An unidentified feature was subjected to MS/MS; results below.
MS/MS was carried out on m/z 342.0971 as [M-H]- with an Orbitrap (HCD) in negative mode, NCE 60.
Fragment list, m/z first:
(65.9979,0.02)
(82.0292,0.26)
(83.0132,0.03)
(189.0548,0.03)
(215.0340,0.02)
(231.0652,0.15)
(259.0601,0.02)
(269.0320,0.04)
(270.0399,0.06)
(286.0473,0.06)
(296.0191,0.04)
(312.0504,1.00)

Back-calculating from [M-H]-, 342.0971 + 1.0073 yields a neutral mass of 343.1044 Da.
With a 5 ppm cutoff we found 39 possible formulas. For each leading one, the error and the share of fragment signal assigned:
C16H19F2NO3S -2.9 ppm, 100%
C18H17NO6 -3.5 ppm, 98%
C9H19FN5O6P -3.9 ppm, 98%
Result: C18H17NO6 (-3.5 ppm, RDBE 11). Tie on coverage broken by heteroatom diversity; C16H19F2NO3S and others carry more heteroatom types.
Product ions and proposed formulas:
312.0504 C16H10NO6-, loss of C2H6
286.0473 C15H10O6-, loss of C3H6N
231.0652 C13H11O4-, loss of C5H5NO2
82.0292 C4H4NO-, loss of C14H12O5
Product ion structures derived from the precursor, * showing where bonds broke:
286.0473 *C(=O)C=C1Oc2c(C(C)=O)c(O)c(C)c(O)c2C1(C)C(*)=O
231.0652 *C=C1Oc2c(C(C)=O)c(O)c(C)c(O)c2C1(*)C
Identification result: Usenamine A (C18H17NO6) with SMILES CC(=O)c1c(O)c(C)c(O)c2c1OC1=CC(=O)C(=C(C)N)C(=O)C12C.
What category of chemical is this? Benzenoids > Benzene and substituted derivatives
